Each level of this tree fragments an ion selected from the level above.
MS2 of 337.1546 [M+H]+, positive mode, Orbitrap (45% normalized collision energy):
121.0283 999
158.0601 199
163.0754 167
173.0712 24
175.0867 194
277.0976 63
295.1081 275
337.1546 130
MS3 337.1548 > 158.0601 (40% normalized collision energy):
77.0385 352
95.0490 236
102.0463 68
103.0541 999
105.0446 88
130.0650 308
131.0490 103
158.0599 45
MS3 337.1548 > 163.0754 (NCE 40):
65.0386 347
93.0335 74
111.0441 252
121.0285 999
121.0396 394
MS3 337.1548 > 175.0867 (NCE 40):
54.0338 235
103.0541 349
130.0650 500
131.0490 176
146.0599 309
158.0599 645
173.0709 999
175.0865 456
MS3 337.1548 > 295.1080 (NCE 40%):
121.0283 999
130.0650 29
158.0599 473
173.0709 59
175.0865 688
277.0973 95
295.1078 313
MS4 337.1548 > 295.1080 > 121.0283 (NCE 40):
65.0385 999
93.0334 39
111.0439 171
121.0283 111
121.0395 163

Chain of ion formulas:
C20H21N2O3+ -(C10H13NO2)-> C10H8NO+
C20H21N2O3+ -(C10H10N2O)-> C10H11O2+
C20H21N2O3+ -(C10H10O2)-> C10H11N2O+
C20H21N2O3+ -(C3H6)-> C17H15N2O3+ -(C10H10N2O)-> C7H5O2+
formula	C20H20N2O3
smiles	CC(C)Oc1ccc(C(=O)NCc2cncc(-c3ccoc3)c2)cc1
